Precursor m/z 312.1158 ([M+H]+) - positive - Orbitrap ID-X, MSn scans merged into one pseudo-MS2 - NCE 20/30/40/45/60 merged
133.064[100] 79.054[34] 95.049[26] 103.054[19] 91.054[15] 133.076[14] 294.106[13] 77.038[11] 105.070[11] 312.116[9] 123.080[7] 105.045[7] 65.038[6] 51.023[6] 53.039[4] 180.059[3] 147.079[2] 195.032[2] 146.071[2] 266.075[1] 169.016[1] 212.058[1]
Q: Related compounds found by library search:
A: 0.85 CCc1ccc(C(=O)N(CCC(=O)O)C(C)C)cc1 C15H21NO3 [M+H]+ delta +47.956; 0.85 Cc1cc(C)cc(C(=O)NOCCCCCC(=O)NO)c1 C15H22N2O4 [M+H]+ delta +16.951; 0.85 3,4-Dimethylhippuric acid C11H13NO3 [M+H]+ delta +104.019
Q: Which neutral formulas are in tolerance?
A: C12H17F4N3S (+1.9 ppm), C17H17N3OS (-2.3 ppm), C18H18NO2P (+3.2 ppm), C9H16ClF2N7O (+4.0 ppm), C12H20F2NO4P (-4.1 ppm); 22 CHNOPSFCl formulas within 5 ppm
Q: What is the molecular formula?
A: C17H17N3OS
Q: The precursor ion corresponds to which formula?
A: C17H18N3OS+
Q: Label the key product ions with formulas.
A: 133.064 C9H9O+; 103.054 C8H7+; 79.054 C6H7+
Q: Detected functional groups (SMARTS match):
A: amide, benzene ring, thiophene, pyrazole
Q: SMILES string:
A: c1(NC(=O)c2ccc(CC)cc2)cc(-c2ccn[nH]2)sc1C
Q: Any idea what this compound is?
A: 4-ETHYL-N-[2-METHYL-5-(1H-PYRAZOL-5-YL)THIOPHEN-3-YL]BENZAMIDE
